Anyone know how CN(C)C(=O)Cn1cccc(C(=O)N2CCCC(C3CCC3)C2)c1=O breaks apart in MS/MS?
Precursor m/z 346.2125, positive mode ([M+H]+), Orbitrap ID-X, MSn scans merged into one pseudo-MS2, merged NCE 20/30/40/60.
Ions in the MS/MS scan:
LARGE, >30%: [301.155 [C17H21N2O3+] / 207.077 [C10H11N2O3+] / 150.128 [C10H16N+] / 136.039 [C7H6NO2+] / 122.096 [C8H12N+] / 80.049 [C5H6N+] / 58.065 [C3H8N+]]
